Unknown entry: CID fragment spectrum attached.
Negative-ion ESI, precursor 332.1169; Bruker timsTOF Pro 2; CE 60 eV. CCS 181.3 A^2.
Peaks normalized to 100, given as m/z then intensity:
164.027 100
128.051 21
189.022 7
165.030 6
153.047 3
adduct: [M-H]-
neutral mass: 333.1244
precursor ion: C17H19ClN3O2-
formula: C17H20ClN3O2
rdbe: 9
groups: amide, lactam, benzene ring, indole, aryl chloride
smiles: Cc1[nH]c2ccc(Cl)cc2c1C(=O)NC1CCC(=O)NC1(C)C
name: 5-chloro-N-(2,2-dimethyl-6-oxopiperidin-3-yl)-2-methyl-1H-indole-3-carboxamide
